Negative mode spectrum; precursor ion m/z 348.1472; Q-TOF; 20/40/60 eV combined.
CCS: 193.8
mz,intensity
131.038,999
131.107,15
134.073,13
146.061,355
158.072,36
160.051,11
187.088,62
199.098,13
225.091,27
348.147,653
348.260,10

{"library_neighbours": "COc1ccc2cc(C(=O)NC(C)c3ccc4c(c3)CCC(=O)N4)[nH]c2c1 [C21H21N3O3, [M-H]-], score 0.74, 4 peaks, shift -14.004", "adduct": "[M-H]-", "formula": "C19H19N5O2", "smiles": "COc1ccc(-n2nc(C(=O)Nc3cnc(C4CC4)nc3)cc2C)cc1", "name": "N-(2-cyclopropylpyrimidin-5-yl)-1-(4-methoxyphenyl)-5-methyl-1H-pyrazole-3-carboxamide"}
